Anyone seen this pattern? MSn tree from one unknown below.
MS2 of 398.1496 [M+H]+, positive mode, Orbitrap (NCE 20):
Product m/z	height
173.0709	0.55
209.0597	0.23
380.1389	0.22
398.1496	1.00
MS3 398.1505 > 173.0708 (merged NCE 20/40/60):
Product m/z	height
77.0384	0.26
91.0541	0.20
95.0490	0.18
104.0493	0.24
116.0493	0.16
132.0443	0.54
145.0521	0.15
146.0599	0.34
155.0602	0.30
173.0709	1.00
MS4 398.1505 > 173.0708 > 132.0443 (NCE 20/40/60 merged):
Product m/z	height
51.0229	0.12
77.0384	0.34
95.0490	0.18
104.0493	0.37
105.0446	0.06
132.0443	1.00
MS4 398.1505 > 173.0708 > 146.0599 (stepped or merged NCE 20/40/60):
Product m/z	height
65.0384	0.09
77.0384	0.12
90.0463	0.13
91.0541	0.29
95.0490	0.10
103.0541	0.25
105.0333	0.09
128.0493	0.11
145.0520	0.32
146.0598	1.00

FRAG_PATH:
C24H20N3O3+ -(C14H11NO2)-> C10H9N2O+ -(C2H3N)-> C8H6NO+
C24H20N3O3+ -(C14H11NO2)-> C10H9N2O+ -(CHN)-> C9H8NO+
FORMULA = C24H19N3O3
SMILES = Cn1nc(CNC(=O)c2ccccc2C(=O)c2ccccc2)c2ccccc2c1=O
